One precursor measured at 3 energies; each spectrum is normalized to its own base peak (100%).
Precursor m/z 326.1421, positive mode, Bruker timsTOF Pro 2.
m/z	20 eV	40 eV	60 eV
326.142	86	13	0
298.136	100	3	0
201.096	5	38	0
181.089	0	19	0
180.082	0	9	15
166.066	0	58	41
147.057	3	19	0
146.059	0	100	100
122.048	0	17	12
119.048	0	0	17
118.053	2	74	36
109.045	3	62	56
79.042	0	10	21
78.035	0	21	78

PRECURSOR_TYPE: [M+H]+. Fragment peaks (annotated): 180.082 C10H11FNO+; 166.066 C9H9FNO+; 146.059 C9H8NO+; 109.045 C7H6F+. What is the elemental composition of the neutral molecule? C17H16FN5O. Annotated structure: N(CC(C)c1ccc(F)cc1)C(=O)c1cncc(-n2ccnn2)c1. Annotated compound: N-[2-(4-fluorophenyl)propyl]-5-(1H-1,2,3-triazol-1-yl)pyridine-3-carboxamide.
